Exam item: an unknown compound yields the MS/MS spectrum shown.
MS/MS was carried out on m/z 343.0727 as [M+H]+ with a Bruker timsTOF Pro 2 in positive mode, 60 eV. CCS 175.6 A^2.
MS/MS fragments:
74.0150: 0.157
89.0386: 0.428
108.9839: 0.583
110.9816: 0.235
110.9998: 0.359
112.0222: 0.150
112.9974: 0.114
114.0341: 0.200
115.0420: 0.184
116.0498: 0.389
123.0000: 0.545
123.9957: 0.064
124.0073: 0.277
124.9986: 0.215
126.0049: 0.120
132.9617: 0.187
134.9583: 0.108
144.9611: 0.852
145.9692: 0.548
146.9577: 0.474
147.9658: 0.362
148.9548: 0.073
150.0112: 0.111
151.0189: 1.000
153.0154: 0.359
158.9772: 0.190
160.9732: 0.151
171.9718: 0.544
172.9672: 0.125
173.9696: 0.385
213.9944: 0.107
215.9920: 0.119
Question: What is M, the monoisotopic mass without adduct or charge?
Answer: 342.0650
Question: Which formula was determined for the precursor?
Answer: C14H17Cl2N4O2+
Question: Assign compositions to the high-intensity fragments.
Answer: 145.9692 C6H4Cl2+; 144.9611 C6H3Cl2+; 108.9839 C6H2Cl+
Question: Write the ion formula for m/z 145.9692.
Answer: C6H4Cl2+
Question: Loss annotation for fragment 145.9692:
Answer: C8H13N4O2
Question: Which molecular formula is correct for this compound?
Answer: C14H16Cl2N4O2
Question: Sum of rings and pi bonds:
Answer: 8
Question: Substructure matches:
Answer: amide; alcohol; benzene ring; aryl chloride
Question: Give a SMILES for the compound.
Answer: CC(C)C(O)CNC(=O)c1cnnn1-c1cccc(Cl)c1Cl
